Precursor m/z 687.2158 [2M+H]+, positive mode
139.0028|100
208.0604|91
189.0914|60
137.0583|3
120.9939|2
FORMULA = C18H17NO6
FRAGMENTS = 208.0604 C10H10NO4+; 189.0914 C12H13O2+; 139.0028 C6H3O4+
NAME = 5-[2-(2,3-dihydro-1,4-benzodioxin-6-yl)pyrrolidine-1-carbonyl]furan-3-carboxylic acid
SMILES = O=C(O)c1coc(C(=O)N2CCCC2c2ccc3c(c2)OCCO3)c1
INSTRUMENT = Bruker timsTOF Pro 2
COLLISION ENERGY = 60 eV
CCS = 252.3
